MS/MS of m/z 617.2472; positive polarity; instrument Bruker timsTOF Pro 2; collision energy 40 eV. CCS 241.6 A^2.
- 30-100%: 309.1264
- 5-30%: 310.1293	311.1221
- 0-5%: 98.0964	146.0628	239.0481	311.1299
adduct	[2M+H]+
formula	C15H20N2O3S
rdbe	7
smiles	CC1(C)CCN(S(=O)(=O)c2ccc3c(c2)C(=O)NCC3)C1
